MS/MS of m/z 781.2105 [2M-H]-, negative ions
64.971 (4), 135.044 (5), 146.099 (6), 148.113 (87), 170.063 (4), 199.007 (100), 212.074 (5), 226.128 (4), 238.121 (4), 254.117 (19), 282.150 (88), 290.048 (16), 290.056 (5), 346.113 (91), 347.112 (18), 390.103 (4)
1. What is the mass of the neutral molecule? 391.1090
2. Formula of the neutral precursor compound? C19H21NO6S
3. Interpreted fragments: 290.048 C14H12NO4S-; 199.007 C8H7O4S-; 148.113 C10H14N-
4. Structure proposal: CCCCN(c1ccccc1C(=O)O)S(=O)(=O)c1ccc2c(c1)OCCO2
5. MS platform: Bruker timsTOF Pro 2
6. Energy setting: 60 eV
7. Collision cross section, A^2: 258.7
